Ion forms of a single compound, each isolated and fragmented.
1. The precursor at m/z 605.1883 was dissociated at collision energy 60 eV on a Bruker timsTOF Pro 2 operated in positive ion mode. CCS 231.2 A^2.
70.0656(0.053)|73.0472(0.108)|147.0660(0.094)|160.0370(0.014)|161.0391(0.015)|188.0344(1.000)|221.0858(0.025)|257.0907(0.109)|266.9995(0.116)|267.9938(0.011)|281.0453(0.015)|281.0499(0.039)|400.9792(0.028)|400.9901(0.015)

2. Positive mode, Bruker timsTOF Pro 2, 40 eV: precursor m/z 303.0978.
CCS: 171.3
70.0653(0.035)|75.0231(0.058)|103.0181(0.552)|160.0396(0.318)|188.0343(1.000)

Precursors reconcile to 302.0905 from 605.1883 as [2M+H]+; 302.0905 from 303.0978 as [M+H]+.
{"formula": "C15H14N2O5", "fragments": "from the [M+H]+ precursor, 188.0343 C10H6NO3+, 160.0396 C9H6NO2+, 103.0181 C7H3O+, 75.0231 C6H3+, 70.0653 C4H8N+", "smiles": "CN1C(=O)c2ccc(C(=O)N3CCCC3C(=O)O)cc2C1=O"}
